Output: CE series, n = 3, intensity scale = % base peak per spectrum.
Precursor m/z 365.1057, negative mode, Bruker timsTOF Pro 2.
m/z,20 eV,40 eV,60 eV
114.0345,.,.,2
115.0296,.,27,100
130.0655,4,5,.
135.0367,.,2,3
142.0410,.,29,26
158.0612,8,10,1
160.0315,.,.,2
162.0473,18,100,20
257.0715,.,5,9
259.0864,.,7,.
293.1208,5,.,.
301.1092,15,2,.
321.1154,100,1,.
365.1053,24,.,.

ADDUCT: [M-H]-
FRAGMENTS: 321.1154 C18H14FN4O-, 301.1092 C18H13N4O-, 162.0473 C8H5FN3-, 142.0410 C8H4N3-
FORMULA: C19H15FN4O3
SMILES: O=C(O)C1Cc2ccccc2CN1C(=O)c1ccc(-n2cncn2)c(F)c1
NAME: 2-[3-fluoro-4-(1H-1,2,4-triazol-1-yl)benzoyl]-1,2,3,4-tetrahydroisoquinoline-3-carboxylic acid
